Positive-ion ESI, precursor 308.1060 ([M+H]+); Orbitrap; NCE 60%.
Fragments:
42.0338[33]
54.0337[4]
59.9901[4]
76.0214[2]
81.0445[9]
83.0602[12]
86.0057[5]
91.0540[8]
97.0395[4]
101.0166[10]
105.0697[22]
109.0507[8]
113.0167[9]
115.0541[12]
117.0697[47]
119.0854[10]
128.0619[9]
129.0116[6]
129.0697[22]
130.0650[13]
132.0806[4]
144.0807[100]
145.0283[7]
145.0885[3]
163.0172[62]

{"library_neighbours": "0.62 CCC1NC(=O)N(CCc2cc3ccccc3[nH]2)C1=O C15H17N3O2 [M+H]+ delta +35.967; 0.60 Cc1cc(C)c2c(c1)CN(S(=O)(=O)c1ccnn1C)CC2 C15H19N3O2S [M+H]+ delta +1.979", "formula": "C14H17N3O3S", "groups": "sulfonamide, benzene ring, imidazole", "smiles": "Cn1cnc(S(=O)(=O)NCC2Cc3ccccc3CO2)c1"}
